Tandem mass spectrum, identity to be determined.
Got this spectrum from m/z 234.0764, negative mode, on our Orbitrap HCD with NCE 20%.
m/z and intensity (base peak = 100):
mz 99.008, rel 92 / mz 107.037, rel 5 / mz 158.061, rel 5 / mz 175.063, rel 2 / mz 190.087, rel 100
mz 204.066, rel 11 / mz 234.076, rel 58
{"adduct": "[M-H]-", "precursor_ion": "C12H12NO4-", "neutral_losses": "CH2O (formaldehyde) to 204.066; CO2 (carbon dioxide) to 190.087", "formula": "C12H13NO4", "rdbe": "7", "smiles": "COc1ccccc1N1CC(C(=O)O)CC1=O"}
